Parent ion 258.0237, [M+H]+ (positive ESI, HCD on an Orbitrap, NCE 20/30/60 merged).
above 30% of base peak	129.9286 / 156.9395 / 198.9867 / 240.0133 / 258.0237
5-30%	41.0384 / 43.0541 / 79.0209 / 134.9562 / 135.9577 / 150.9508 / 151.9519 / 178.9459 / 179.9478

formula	C9H12BrN3O
name	5-bromo-N-methyl-2-propan-2-ylpyrimidine-4-carboxamide
smiles	CNC(=O)c1nc(C(C)C)ncc1Br
